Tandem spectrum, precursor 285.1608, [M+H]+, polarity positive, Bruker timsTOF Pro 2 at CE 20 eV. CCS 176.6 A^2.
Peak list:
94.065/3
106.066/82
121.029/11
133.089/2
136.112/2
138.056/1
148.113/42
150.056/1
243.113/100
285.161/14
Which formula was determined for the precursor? C17H21N2O2+
What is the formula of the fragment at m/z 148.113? C10H14N+
Losses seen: C3H6 (propene) to 243.113
Formula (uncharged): C17H20N2O2
Elucidated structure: CC(C)Nc1cccc(CNC(=O)c2cccc(O)c2)c1
